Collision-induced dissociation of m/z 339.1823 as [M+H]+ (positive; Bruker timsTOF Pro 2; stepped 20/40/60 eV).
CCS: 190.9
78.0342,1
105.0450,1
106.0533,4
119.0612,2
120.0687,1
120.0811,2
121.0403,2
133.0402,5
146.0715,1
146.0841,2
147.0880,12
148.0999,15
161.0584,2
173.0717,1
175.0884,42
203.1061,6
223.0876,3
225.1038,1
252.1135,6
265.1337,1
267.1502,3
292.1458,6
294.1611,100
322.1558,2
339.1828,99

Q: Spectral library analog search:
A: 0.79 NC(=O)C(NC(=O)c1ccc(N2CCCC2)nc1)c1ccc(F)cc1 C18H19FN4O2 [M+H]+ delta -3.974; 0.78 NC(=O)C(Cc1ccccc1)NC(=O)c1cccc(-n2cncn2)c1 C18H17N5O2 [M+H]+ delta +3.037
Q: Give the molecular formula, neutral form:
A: C19H22N4O2
Q: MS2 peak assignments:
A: 294.1611 C18H20N3O+, 292.1458 C18H18N3O+, 252.1135 C15H14N3O+, 175.0884 C10H11N2O+, 148.0999 C9H12N2+
Q: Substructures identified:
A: amide; benzene ring; pyridine; pyrrolidine
Q: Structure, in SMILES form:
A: NC(=O)C(Cc1ccccc1)NC(=O)c1ccc(N2CCCC2)nc1
